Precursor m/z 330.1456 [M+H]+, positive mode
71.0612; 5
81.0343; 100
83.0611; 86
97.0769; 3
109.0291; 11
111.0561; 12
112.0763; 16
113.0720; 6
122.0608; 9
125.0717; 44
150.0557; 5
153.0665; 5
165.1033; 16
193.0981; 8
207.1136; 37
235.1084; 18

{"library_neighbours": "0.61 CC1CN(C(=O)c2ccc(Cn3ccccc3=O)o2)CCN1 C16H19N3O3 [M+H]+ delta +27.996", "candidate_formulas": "C11H25Cl2N5O2 (-0.6 ppm), C13H26F2NO2PS (-2.0 ppm), C17H19N3O4 (+2.3 ppm), C18H20FN3S (+6.5 ppm), C10H16FN9O3 (+7.0 ppm); 47 CHNOPSFCl formulas within 10 ppm", "formula": "C17H19N3O4", "fragments": "235.1084 C12H15N2O3+, 207.1136 C11H15N2O2+, 125.0717 C6H9N2O+, 83.0611 C4H7N2+, 81.0343 C5H5O+", "smiles": "CC(=O)N1CCN(C(=O)c2ccc(Cn3ccccc3=O)o2)CC1", "instrument": "Bruker timsTOF Pro 2", "collision_energy": "40 eV", "ccs": "168.0"}
